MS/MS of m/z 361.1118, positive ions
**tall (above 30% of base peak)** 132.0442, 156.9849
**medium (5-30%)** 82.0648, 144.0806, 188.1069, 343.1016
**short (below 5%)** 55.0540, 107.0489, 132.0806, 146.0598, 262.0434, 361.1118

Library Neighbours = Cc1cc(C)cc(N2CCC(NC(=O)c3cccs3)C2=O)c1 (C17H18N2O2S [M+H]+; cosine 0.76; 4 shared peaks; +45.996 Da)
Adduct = [M+H]+
Candidate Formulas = C19H18ClFN2O2 (+1.2 ppm), C18H18FN2O3P (+1.7 ppm), C13H22F2O7S (-2.5 ppm), C9H18F2N6O5S (+4.9 ppm); 59 CHNOPSFCl formulas within 5 ppm
Formula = C19H18ClFN2O2
Smiles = Cc1cc(NC(=O)c2c(F)cccc2Cl)ccc1N1CCCCC1=O
Name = 2-chloro-6-fluoro-N-[3-methyl-4-(2-oxopiperidin-1-yl)phenyl]benzamide
Instrument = Orbitrap ID-X
Collision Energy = 60% (normalized)
